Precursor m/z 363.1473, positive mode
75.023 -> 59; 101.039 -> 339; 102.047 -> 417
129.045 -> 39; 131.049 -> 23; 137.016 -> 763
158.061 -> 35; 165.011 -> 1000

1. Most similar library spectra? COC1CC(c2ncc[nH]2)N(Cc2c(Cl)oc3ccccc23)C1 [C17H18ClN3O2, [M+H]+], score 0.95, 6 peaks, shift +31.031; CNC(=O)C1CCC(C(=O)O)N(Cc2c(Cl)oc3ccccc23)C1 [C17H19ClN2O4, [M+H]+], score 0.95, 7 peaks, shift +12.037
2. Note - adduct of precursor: [M+H]+
3. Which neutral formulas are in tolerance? C19H23ClN2O3 (+0.8 ppm), C13H26F3N2O2PS (-1.2 ppm), C10H22N10OS2 (-5.3 ppm); 95 CHNOPSFCl formulas within 10 ppm
4. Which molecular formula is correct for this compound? C19H23ClN2O3
5. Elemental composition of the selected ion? C19H24ClN2O3+
6. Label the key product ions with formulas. 165.011 C9H6ClO+; 137.016 C8H6Cl+; 102.047 C8H6+
7. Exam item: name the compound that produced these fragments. 2-{1-[(2-chloro-1-benzofuran-3-yl)methyl]piperidin-4-yl}-N-cyclopropyl-2-hydroxyacetamide
8. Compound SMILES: O=C(NC1CC1)C(O)C1CCN(Cc2c(Cl)oc3ccccc23)CC1
9. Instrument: Bruker timsTOF Pro 2
10. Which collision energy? 60 eV
11. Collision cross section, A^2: 181.1
